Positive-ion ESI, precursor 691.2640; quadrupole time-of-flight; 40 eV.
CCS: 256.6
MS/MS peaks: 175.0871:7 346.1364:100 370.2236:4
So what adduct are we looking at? [2M+H]+
Which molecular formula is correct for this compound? C18H17F2N3O2
Assign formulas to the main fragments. 346.1364 C18H18F2N3O2+; 175.0871 C10H11N2O+
How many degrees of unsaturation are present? 11
What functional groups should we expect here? amide, lactam, benzene ring, pyridine, aryl fluoride
Record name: 2-(2,6-difluorophenyl)-N-[(2S,3R)-1-methyl-5-oxo-2-(pyridin-3-yl)pyrrolidin-3-yl]acetamide
Top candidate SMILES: CN1C(=O)CC(NC(=O)Cc2c(F)cccc2F)C1c1cccnc1
